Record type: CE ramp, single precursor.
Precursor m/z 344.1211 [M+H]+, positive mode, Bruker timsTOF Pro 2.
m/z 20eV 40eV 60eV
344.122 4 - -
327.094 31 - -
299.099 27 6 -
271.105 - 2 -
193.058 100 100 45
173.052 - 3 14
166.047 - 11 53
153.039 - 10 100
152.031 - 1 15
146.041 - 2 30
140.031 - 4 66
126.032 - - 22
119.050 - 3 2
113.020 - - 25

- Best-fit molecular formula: C18H15F2N3O2
- Deduced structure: NC(=O)Cc1cccc(OCc2ccn(-c3ccc(F)cc3F)n2)c1
